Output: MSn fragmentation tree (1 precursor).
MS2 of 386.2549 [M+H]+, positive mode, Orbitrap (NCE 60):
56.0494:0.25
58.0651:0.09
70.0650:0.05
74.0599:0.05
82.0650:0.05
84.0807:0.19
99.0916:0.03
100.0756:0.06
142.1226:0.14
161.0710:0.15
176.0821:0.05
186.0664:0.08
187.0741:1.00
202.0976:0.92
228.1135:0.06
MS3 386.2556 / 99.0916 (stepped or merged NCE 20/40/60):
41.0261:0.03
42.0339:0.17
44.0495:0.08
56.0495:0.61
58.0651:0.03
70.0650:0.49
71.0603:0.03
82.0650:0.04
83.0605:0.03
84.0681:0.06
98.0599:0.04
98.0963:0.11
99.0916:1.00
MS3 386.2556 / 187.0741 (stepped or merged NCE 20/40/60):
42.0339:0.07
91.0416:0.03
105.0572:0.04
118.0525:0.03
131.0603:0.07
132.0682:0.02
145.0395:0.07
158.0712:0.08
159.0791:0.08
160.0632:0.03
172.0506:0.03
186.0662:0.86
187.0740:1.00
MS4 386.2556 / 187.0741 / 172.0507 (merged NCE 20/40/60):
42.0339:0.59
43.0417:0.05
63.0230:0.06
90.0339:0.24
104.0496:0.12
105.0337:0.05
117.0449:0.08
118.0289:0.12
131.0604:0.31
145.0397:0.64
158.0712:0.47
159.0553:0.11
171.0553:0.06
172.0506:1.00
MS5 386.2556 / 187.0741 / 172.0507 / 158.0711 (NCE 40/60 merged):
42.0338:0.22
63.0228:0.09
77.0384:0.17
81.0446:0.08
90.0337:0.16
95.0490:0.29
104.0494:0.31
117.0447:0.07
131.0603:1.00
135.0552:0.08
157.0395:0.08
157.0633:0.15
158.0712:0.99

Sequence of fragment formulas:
C21H32N5O2+, minus C16H21N3O2 gives C5H11N2+
C21H32N5O2+, minus C11H23N2O gives C10H9N3O+, minus CH3 gives C9H6N3O+
{"formula": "C21H31N5O2", "smiles": "COc1cccc2ncnc(N3CCN(CC4CN(C(C)C)CCO4)CC3)c12"}
